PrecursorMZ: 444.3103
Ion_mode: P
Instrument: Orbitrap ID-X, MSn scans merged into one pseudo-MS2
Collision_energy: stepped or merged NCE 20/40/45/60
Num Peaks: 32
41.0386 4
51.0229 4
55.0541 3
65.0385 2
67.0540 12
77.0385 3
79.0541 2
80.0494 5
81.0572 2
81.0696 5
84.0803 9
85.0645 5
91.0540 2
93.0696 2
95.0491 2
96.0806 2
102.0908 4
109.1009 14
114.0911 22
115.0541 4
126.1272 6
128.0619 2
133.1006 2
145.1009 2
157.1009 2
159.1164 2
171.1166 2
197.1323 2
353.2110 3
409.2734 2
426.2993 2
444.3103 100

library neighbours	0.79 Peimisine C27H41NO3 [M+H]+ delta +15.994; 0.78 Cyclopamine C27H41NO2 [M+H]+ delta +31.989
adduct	[M+H]+
formula	C27H41NO4
diagnostic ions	84.0803 = tetrahydropyridinium (piperidine type)
rdbe	8
smiles	CC1=C2C(O)C3C(CC(=O)C4CC(O)CCC43C)C2CCC12OC1CC(C)CNC1C2C
name	Yibeissine
reported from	Fritillaria pallidiflora
